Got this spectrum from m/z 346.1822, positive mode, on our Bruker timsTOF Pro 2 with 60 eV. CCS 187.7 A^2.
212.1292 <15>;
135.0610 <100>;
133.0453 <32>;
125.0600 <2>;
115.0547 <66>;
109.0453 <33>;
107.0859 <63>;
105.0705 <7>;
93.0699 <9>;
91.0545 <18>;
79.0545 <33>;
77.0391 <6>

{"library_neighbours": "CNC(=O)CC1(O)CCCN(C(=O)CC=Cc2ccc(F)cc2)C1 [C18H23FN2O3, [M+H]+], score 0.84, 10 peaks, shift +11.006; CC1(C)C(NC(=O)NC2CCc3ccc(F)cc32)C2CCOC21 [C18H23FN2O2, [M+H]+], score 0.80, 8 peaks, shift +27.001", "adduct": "[M+H]+", "neutral_mass": "345.1740", "formula": "C20H24FNO3", "fragments": "212.1292 C11H18NO3+, 135.0610 C9H8F+, 133.0453 C9H6F+, 115.0547 C9H7+, 109.0453 C7H6F+, 107.0859 C8H11+, 91.0545 C7H7+, 79.0545 C6H7+", "smiles": "COC(=O)C12CCC(C(=O)NC3CCc4ccc(F)cc43)(CC1)CC2"}
